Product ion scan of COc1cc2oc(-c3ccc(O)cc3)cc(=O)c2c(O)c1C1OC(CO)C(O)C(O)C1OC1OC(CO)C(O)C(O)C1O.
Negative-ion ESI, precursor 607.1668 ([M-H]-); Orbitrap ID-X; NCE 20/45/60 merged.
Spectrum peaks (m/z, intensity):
59.0134 12
117.0341 8
281.0442 14
282.0520 6
292.0364 61
293.0442 12
295.0596 7
297.0380 5
307.0597 46
309.0388 13
324.0623 20
325.0697 12
337.0694 5
427.1009 31
445.1116 9
607.1645 100
